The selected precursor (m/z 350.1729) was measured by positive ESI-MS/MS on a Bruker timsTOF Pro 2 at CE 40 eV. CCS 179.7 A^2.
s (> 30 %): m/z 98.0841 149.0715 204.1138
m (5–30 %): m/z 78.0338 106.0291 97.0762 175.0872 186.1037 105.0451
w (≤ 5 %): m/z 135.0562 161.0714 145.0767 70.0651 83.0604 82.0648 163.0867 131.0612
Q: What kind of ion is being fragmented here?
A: [M+H]+
Q: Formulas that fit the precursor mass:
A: C11H25F2N3O7 (-1.2 ppm), C18H19N7O (+1.5 ppm), C12H26F3N3O3S (+2.7 ppm); 50 CHNOPSFCl formulas within 10 ppm
Q: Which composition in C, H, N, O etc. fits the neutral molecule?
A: C18H19N7O
Q: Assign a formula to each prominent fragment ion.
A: 204.1138 C11H14N3O+; 149.0715 C8H9N2O+; 106.0291 C6H4NO+; 98.0841 C5H10N2+; 78.0338 C5H4N+
Q: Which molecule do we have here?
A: 1-[(1-phenyl-1H-1,2,3,4-tetrazol-5-yl)methyl]-4-(pyridine-2-carbonyl)piperazine
Q: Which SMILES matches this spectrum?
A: O=C(c1ccccn1)N1CCN(Cc2nnnn2-c2ccccc2)CC1
